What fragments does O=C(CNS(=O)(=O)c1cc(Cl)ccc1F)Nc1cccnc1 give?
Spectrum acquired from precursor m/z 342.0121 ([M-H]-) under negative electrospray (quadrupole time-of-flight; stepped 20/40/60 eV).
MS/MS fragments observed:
**strong, over 30%** 342.0118 [C13H10ClFN3O3S-]
**medium, 5 to 30%** 93.0458 [C5H5N2-], 174.9627 [C6H4ClO2S-], 203.0385, 207.9643 [C6H4ClFNO2S-], 267.0005, 294.0113 [C12H9ClN3O2S-], 322.0060 [C13H9ClN3O3S-]
Ion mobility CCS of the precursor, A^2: 172.2
